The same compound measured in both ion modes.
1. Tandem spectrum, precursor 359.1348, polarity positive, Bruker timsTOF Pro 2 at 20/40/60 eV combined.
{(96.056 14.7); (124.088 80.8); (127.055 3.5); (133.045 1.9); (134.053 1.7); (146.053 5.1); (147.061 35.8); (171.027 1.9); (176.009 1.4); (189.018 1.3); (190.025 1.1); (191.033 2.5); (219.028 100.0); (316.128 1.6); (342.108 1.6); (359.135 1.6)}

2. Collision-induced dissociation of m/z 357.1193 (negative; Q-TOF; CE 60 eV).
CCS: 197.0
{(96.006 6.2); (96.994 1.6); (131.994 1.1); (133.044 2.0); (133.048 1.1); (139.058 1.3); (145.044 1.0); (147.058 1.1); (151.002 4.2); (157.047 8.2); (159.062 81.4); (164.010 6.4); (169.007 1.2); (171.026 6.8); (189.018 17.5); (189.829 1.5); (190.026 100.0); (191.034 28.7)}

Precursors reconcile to 358.1275 from 359.1348 as [M+H]+; 358.1266 from 357.1193 as [M-H]-.
1. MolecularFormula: C18H19FN4OS
2. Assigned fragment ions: from the [M-H]- precursor, 191.034 C11H8FS-, 190.026 C11H7FS-, 189.018 C11H6FS-
3. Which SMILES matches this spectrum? c1(-c2ccc(F)cc2)cc(C(=O)NCc2nn(CC)nc2C)sc1C
